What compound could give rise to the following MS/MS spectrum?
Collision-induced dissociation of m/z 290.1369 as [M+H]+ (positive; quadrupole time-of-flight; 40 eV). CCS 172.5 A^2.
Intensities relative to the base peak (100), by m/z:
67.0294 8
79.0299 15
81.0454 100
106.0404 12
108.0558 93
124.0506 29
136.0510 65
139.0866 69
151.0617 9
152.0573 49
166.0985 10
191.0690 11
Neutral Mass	289.1287
Formula	C12H15N7O2
Smiles	Cn1nnc2c(=O)n(Cc3noc(C(C)(C)C)n3)cnc21
